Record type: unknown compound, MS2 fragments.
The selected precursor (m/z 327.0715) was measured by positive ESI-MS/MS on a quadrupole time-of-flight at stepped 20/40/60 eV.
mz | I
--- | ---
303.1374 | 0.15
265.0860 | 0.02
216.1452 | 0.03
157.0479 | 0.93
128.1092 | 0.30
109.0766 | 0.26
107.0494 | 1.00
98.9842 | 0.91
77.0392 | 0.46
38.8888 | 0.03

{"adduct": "[M+H]+", "formula": "C15H13ClF2N2O2", "smiles": "CN(Cc1ccc(OC(F)F)cc1)C(=O)c1ccc(Cl)cn1"}
